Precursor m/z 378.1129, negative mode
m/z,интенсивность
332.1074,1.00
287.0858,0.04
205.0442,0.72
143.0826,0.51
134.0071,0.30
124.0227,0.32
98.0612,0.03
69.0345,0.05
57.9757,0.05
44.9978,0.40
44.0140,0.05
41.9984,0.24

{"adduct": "[M+HCOO]-", "formula": "C16H19N3O3S", "groups": "amide, alcohol, benzene ring, piperidine, thiazole", "smiles": "NC(=O)C1(O)CCN(C(=O)CCc2nc3ccccc3s2)CC1", "instrument": "Orbitrap ID-X, MSn scans merged into one pseudo-MS2", "collision_energy": "NCE 15/20/40/60 merged"}
